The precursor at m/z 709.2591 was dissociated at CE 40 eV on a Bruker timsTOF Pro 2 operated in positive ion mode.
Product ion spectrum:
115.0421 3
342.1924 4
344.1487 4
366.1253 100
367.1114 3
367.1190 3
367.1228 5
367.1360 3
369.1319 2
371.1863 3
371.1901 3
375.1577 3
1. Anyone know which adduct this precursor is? [2M+Na]+
2. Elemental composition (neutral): C18H21N3O2S
3. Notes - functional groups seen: amide, lactam, benzene ring, pyrrolidine, thiazole
4. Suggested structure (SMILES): CCN1CC(C(=O)N2CCCC2c2nc3ccccc3s2)CC1=O
